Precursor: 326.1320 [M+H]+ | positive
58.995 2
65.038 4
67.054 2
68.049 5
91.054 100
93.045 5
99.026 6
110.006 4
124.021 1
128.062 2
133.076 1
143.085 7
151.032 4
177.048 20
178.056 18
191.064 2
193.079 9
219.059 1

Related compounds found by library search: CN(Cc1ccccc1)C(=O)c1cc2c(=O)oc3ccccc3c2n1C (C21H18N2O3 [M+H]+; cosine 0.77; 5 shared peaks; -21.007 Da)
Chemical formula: C18H19N3OS
Give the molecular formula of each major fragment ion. 178.056 C9H10N2S+, 177.048 C9H9N2S+, 91.054 C7H7+
What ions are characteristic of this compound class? 91.054 = benzyl/tropylium
What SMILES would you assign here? CC(C)c1nc(-n2cccc2)sc1C(=O)NCc1ccccc1
Which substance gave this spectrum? N-BENZYL-4-(PROPAN-2-YL)-2-(1H-PYRROL-1-YL)-1,3-THIAZOLE-5-CARBOXAMIDE
Instrument: Orbitrap ID-X
Collision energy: NCE 60%
